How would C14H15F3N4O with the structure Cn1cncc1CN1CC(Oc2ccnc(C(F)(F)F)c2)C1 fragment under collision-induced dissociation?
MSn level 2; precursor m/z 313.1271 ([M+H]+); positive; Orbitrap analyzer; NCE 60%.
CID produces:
peaks = [(42.034, 6, "C2H4N+"), (44.049, 6, "C2H6N+"), (68.049, 10, "C4H6N+"), (83.060, 100, "C4H7N2+"), (95.060, 89, "C5H7N2+"), (96.068, 22, "C5H8N2+"), (124.086, 8, "C6H10N3+"), (182.041, 6, "C9H6F2NO+")]
